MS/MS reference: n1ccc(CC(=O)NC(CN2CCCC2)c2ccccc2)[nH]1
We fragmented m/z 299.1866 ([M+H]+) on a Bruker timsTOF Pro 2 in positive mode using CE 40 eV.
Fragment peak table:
- 77.039  3% (C6H5+)
- 79.055  4% (C6H7+)
- 81.046  22% (C4H5N2+)
- 91.055  8% (C7H7+)
- 103.055  37% (C8H7+)
- 105.071  17% (C8H9+)
- 108.056  36% (C5H6N3+)
- 109.040  4% (C5H5N2O+)
- 120.082  46% (C8H10N+)
- 121.065  20%
- 129.070  2% (C10H9+)
- 130.066  4% (C9H8N+)
- 132.082  8% (C9H10N+)
- 172.113  7% (C12H14N+)
- 174.128  100% (C12H16N+)
- 228.114  2% (C13H14N3O+)
CCS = 172.8
